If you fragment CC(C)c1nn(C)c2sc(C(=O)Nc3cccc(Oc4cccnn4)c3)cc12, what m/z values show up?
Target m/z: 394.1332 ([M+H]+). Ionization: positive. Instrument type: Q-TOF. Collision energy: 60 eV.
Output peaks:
        MZ         RA      label
================================
    66.034      0.124
    83.990      0.089
    90.034      0.033     C6H4N+
    94.065      0.039     C6H8N+
    95.990      0.103
   105.045      0.054
   106.053      0.115
   110.006      0.142
   112.022      0.099
   116.050      0.032
   124.009      0.041
   137.017      0.337   C6H5N2S+
   138.038      0.208
   139.034      0.162   C6H7N2S+
   149.022      0.085
   164.041      0.193   C8H8N2S+
   165.012      0.476  C7H5N2OS+
   192.035      0.040
   207.060      1.000 C10H11N2OS+
   209.056      0.079
Ion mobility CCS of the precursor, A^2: 201.1
